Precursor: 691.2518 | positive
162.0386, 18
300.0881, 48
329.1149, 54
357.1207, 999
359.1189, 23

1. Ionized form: [2M+Na]+
2. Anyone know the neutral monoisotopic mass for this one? 334.1309
3. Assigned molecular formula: C15H19ClN6O
4. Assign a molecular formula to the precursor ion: C30H38Cl2N12NaO2+
5. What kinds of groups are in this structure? urea, benzene ring, piperidine, aryl chloride
6. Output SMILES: Cn1nnc(CNC(=O)N2CCC(c3cccc(Cl)c3)CC2)n1
7. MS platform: Bruker timsTOF Pro 2
8. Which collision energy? stepped 20/40/60 eV
9. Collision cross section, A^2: 254.7
